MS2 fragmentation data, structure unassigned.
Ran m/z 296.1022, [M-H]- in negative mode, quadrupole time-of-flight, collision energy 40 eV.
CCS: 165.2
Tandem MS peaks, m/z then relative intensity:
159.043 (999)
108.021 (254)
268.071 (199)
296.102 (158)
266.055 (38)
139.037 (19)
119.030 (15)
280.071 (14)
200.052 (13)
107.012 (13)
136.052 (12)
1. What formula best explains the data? C14H14F3N3O
2. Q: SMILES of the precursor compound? CCn1nccc1NC(=O)c1ccc(C)c(C(F)(F)F)c1
